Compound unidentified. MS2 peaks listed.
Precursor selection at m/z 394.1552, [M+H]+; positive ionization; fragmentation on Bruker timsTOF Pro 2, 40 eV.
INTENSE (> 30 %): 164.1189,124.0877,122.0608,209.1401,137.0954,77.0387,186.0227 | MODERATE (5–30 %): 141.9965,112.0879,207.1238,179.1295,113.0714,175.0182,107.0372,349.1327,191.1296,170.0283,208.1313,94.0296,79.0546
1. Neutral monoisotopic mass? 393.1471
2. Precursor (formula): C17H24N5O4S+
3. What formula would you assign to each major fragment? 209.1401 C10H17N4O+; 207.1238 C10H15N4O+; 186.0227 C7H8NO3S+; 164.1189 C9H14N3+; 141.9965 C5H4NO2S+; 124.0877 C6H10N3+; 122.0608 C7H8NO+; 112.0879 C5H10N3+
4. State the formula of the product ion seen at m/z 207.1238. C10H15N4O+
5. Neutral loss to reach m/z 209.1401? C7H7NO3S
6. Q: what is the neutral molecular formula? C17H23N5O4S
7. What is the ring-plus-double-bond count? 9
8. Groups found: lactam, sulfonamide, pyridine, pyrazole
9. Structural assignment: CCOc1ccc(S(=O)(=O)NC2CCCN(c3cc(C)nn3C)C2=O)cn1
10. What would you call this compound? N-[1-(1,3-dimethyl-1H-pyrazol-5-yl)-2-oxopiperidin-3-yl]-6-ethoxypyridine-3-sulfonamide
